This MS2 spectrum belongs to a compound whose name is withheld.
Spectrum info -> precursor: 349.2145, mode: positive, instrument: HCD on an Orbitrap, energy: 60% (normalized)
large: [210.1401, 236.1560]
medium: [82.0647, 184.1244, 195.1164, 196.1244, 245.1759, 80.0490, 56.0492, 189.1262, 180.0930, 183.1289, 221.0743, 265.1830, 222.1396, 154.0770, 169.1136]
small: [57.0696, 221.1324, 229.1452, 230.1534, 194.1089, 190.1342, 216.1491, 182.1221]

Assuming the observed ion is [M+H]+, M is 349.2145 - 1.0073 = 348.2072 Da.
The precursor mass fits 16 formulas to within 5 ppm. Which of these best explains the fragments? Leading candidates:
C17H25FN6O -0.5 ppm, 97%
C20H24N6 +2.8 ppm, 94%
C12H28N8O2S +4.7 ppm, 78%
Annotation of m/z 169.1136 as C9H14FN2+ requires C17H25FN6O; C20H24N6 cannot supply it.
Note: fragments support C17H25FN6O best. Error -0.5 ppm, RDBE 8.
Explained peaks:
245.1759 C14H21N4+, loss of C3H5FN2O
236.1560 C13H19FN3+, loss of C4H7N3O
210.1401 C11H17FN3+, loss of C6H9N3O
196.1244 C10H15FN3+, loss of C7H11N3O
184.1244 C9H15FN3+, loss of C8H11N3O
180.0930 C9H11FN3+, loss of C8H15N3O
82.0647 C5H8N+, loss of C12H18FN5O
80.0490 C5H6N+, loss of C12H20FN5O
56.0492 C3H6N+, loss of C14H20FN5O
Record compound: 2-tert-butyl-5-fluoro-4-methyl-6-{4-[(5-methyl-1,2,4-oxadiazol-3-yl)methyl]piperazin-1-yl}pyrimidine [C17H25FN6O] C(c1noc(C)n1)N1CCN(c2nc(C(C)(C)C)nc(C)c2F)CC1
